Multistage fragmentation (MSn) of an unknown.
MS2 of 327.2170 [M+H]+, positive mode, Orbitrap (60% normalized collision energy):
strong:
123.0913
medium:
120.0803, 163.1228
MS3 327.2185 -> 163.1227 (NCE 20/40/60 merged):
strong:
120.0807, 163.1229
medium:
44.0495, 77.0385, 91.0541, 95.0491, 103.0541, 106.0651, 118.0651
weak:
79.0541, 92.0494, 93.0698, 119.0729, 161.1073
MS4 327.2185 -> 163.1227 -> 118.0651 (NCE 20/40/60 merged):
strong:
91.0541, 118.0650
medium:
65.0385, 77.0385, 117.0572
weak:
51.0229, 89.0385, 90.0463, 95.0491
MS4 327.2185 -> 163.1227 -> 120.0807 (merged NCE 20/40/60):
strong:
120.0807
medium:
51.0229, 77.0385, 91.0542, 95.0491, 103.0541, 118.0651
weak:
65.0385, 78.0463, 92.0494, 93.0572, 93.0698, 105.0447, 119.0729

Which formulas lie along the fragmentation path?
C19H27N4O+ -(C9H12N2O)-> C10H15N2+ -(C2H7N)-> C8H8N+
C19H27N4O+ -(C9H12N2O)-> C10H15N2+ -(C2H5N)-> C8H10N+
{"formula": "C19H26N4O", "smiles": "Cc1n[nH]c(C)c1C(C)CC(=O)N1CCN(c2ccccc2)CC1"}
